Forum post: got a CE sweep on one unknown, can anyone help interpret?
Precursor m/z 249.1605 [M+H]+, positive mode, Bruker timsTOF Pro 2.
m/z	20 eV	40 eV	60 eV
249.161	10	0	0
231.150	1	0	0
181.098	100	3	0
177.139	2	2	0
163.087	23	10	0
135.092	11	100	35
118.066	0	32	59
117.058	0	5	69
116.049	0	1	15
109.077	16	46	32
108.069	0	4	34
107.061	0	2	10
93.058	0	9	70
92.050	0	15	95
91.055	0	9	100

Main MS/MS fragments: 181.098 C9H13N2O2+, 163.087 C9H11N2O+, 135.092 C8H11N2+, 118.066 C8H8N+, 117.058 C8H7N+, 116.049 C8H6N+, 109.077 C6H9N2+, 108.069 C6H8N2+
Determine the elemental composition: C14H20N2O2
Structure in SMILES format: CC(O)C(=O)Nc1cccc(NC2CCCC2)c1
